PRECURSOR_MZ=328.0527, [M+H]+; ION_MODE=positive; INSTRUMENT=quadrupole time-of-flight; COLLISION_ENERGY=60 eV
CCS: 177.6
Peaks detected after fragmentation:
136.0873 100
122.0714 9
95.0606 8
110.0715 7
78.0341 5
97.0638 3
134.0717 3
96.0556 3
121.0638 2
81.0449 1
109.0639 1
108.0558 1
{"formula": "C13H14ClN3O3S", "name": "3-[(4-chlorophenoxy)methyl]-5H,6H,8H,9H-7lambda6-[1,2,4]triazolo[4,3-d][1,4]thiazepine-7,7-dione", "smiles": "O=S1(=O)CCc2nnc(COc3ccc(Cl)cc3)n2CC1"}
